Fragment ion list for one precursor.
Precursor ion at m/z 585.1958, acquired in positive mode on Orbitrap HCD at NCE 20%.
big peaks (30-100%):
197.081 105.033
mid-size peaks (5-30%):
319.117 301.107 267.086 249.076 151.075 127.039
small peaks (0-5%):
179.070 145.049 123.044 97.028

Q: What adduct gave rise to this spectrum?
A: [M+H]+
Q: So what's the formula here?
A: C30H32O12
Q: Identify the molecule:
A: Benzoylalbiflorin
Q: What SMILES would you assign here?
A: CC12CC(O)C3CC1(OC1OC(COC(=O)c4ccccc4)C(O)C(O)C1O)C3(COC(=O)c1ccccc1)C(=O)O2
Q: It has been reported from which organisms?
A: Paeonia lactiflora, Paeonia veitchii and others
